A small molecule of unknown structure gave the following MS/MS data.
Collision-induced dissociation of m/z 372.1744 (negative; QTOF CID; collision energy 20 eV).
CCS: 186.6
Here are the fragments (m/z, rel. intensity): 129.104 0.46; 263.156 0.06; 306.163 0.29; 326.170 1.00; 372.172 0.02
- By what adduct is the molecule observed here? [M+HCOO]-
- Which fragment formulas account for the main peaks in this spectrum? 326.170 C16H22F2N3O2-, 129.104 C6H13N2O-
- Molecular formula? C16H23F2N3O2
- Predicted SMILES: CC(C)(C)NC(=O)CNC(=O)NC(CC)c1cc(F)ccc1F
